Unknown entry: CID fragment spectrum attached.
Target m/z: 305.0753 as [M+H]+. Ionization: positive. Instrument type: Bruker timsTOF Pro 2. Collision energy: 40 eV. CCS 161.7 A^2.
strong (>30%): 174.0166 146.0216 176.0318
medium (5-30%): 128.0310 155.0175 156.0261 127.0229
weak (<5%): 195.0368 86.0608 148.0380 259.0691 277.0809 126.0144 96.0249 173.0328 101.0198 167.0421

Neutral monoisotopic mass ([M+H]+): 305.0753 - 1.0073 = 304.0680 Da
66 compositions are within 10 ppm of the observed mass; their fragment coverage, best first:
C15H13FN2O2S -0.5 ppm, 100%
C12H11F3N2O4 +3.1 ppm, 100%
C10H8F4N6O -5.1 ppm, 100%
C10H8N8O4 +3.9 ppm, 99%
C10H16N4O3S2 +5.4 ppm, 99%
Spectrum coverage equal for C12H11F3N2O4 and C10H8F4N6O. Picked C12H11F3N2O4, +3.1 ppm, RDBE 7.
Interpretation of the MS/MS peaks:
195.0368 C9H5F2N2O+, loss of C3H7FO3
176.0318 C7H5F3NO+, loss of C5H7NO3
174.0166 C7H3F3NO+, loss of C5H9NO3
155.0175 C7H3F2NO+, loss of C5H9FNO3
146.0216 C6H3F3N+, loss of C6H9NO4
128.0310 C6H4F2N+, loss of C6H8FNO4
127.0229 C6H3F2N+, loss of C6H9FNO4
Substructures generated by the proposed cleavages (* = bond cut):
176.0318 *C(=O)c1ccc(C(F)(F)F)nc1
174.0166 *C(=O)c1ccc(C(F)(F)F)nc1
146.0216 *c1ccc(C(F)(F)F)nc1
It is 4-[6-(trifluoromethyl)pyridine-3-carbonyl]morpholine-2-carboxylic acid, C12H11F3N2O4; SMILES string O=C(O)C1CN(C(=O)c2ccc(C(F)(F)F)nc2)CCO1.
